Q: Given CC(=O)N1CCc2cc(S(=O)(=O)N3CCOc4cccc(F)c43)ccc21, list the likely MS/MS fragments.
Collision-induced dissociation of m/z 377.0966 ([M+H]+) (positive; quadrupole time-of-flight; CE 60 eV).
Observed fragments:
91.0543 6% = C7H7+; 118.0653 100% = C8H8N+; 119.0728 38% = C8H9N+; 134.0605 10% = C8H8NO+; 138.0356 21% = C7H5FNO+;
152.0509 7% = C8H7FNO+; 153.0586 10%; 161.0839 20% = C10H11NO+
Ion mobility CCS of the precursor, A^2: 191.4
